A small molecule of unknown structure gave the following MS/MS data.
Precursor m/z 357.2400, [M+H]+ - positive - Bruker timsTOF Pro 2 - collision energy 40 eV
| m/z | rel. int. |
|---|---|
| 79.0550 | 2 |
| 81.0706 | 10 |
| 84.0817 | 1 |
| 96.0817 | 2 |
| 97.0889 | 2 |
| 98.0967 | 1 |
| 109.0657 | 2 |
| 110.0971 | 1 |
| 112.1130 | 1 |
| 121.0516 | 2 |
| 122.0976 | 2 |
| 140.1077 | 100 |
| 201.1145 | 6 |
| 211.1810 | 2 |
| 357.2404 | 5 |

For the [M+H]+ case the neutral comes to 357.2400 - 1.0073 = 356.2327 Da.
Mass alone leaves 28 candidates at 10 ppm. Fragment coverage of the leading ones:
C19H28N6O +0.7 ppm, 100%
C16H29FN6O2 -2.5 ppm, 100%
C17H33N4O2P -3.9 ppm, 100%
Result: C19H28N6O (+0.7 ppm, RDBE 9). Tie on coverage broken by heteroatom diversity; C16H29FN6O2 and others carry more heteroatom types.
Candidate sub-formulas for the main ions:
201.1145 C11H13N4+, loss of C8H16N2O
140.1077 C8H14NO+, loss of C11H15N5
81.0706 C6H9+, loss of C13H20N6O
Proposed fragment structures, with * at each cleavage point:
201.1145 *C1CC(Nc2cnc(C#N)cn2)C1(C)C
140.1077 *C(=O)CCC1CCCN1C
81.0706 *C1CC(*)C1(C)C
Compound: CN1CCCC1CCC(=O)NC1CC(Nc2cnc(C#N)cn2)C1(C)C; Formula: C19H28N6O
